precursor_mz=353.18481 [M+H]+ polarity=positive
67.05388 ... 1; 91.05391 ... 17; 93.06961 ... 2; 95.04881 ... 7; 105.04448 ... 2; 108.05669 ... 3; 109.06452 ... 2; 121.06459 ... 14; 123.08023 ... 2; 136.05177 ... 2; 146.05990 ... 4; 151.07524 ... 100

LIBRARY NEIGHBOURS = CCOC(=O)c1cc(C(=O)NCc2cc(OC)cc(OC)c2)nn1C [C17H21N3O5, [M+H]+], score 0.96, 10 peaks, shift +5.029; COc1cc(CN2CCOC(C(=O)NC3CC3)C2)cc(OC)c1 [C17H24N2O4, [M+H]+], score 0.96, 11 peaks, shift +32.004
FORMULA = C21H24N2O3
SMILES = COc1cc(CN2CCCC(c3nc4ccccc4o3)C2)cc(OC)c1
INSTRUMENT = Orbitrap ID-X
COLLISION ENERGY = NCE 60%
